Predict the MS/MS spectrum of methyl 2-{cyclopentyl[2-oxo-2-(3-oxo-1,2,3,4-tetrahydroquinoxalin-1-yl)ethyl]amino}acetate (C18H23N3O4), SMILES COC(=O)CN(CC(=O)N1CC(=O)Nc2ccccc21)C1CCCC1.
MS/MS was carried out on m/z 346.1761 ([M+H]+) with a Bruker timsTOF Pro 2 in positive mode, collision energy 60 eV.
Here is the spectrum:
tall (>30%): 74.060 [C3H8NO+]; 102.055 [C4H8NO2+]; 121.076 [C7H9N2+]; 131.061 [C8H7N2+]; 133.076 [C8H9N2+]; 149.071 [C8H9N2O+]; 161.070 [C9H9N2O+]
medium (5-30%): 69.071 [C5H9+]; 92.050 [C6H6N+]; 94.066 [C6H8N+]; 104.049 [C7H6N+]; 119.060 [C7H7N2+]; 147.056 [C8H7N2O+]; 148.063 [C8H8N2O+]; 159.056 [C9H7N2O+]
short (<5%): 118.054 [C7H6N2+]
